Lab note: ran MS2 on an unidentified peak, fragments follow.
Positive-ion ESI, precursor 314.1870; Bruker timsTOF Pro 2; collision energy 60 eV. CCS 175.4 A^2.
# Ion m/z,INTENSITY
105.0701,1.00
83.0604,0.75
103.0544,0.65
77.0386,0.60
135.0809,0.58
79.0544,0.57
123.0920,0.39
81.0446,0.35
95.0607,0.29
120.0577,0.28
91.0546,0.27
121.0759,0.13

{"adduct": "[M+H]+", "formula": "C18H23N3O2", "smiles": "COc1cccc(C(C)C(=O)N2Cc3cn[nH]c3C(C)(C)C2)c1"}
